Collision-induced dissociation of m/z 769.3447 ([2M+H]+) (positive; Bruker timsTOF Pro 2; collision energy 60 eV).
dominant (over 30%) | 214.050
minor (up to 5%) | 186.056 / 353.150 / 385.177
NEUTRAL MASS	384.1685
FORMULA	C21H24N2O5
PRECURSOR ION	C42H49N4O10+
FRAGMENTS	385.177 C21H25N2O5+, 214.050 C12H8NO3+
SMILES	COC(=O)C1CCN(C(=O)c2cccc(NC(=O)c3ccco3)c2)C1C(C)C
